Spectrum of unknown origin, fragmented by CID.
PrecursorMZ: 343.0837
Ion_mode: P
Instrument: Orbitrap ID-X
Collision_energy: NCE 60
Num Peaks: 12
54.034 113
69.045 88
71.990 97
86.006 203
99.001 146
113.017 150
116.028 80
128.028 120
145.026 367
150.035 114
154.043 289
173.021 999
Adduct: [M+H]+
Formula: C14H13F3N4OS
Name: N-[1-(5-Methyl-1,3,4-thiadiazol-2-yl)azetidin-3-yl]-2-(trifluoromethyl)benzamide
Smiles: Cc1nnc(N2CC(NC(=O)c3ccccc3C(F)(F)F)C2)s1
